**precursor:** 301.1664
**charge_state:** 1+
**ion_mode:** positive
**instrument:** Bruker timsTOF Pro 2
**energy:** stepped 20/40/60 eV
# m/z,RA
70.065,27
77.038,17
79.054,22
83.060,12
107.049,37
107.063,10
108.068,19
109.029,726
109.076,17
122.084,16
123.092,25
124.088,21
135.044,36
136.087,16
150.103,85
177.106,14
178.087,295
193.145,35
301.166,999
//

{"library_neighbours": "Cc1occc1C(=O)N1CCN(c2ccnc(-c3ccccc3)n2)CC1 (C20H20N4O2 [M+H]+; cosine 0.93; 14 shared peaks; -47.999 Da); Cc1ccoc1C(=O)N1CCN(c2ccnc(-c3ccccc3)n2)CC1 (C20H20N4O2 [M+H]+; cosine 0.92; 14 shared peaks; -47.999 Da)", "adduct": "[M+H]+", "neutral_mass": "300.1586", "formula": "C16H20N4O2", "fragments": "178.087 C10H12NO2+, 150.103 C8H12N3+, 109.029 C6H5O2+", "smiles": "Cc1cc(N2CCN(C(=O)c3ccoc3C)CC2)nc(C)n1", "name": "2,4-dimethyl-6-[4-(2-methylfuran-3-carbonyl)piperazin-1-yl]pyrimidine"}
